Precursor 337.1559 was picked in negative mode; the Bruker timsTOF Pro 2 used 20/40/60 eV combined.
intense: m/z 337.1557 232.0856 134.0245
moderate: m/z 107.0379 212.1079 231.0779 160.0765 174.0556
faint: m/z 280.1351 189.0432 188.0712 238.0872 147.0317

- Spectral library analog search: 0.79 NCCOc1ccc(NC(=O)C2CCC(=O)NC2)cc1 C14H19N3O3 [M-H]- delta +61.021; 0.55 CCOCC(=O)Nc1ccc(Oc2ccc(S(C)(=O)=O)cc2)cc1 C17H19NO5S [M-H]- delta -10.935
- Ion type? [M-H]-
- Candidate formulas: C20H22N2O3 (+0.4 ppm), C8H22F4N8S (+2.2 ppm), C16H26F3O2P (+2.7 ppm), C8H19F5N8O (+8.8 ppm), C17H32Cl2S (+8.9 ppm); 45 CHNOPSFCl formulas within 10 ppm
- Give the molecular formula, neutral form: C20H22N2O3
- Product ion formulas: 232.0856 C12H12N2O3-; 231.0779 C12H11N2O3-; 212.1079 C14H14NO-; 174.0556 C10H8NO2-; 160.0765 C10H10NO-; 134.0245 C7H4NO2-; 107.0379 C6H5NO-
- Write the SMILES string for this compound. CNC(=O)C1(C(=O)Nc2cccc(OCc3cccc(C)c3)c2)CC1
